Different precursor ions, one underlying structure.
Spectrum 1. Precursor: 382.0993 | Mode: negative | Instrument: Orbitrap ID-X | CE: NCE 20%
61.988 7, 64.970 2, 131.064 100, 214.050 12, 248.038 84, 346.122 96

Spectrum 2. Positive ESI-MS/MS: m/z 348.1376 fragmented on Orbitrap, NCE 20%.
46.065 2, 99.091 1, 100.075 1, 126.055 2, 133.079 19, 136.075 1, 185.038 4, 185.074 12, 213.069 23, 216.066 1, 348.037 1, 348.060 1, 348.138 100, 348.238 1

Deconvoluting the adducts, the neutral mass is 347.1299 from 382.0993 as [M+Cl]-, 347.1303 from 348.1376 as [M+H]+.
Formula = C17H21N3O3S
Fragments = from the [M+Cl]- precursor, 346.122 C17H20N3O3S-; 248.038 C12H10NO3S-
Smiles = CCN=C1SC(CC(=O)Nc2ccc(C(C)=O)cc2)C(=O)N1CC
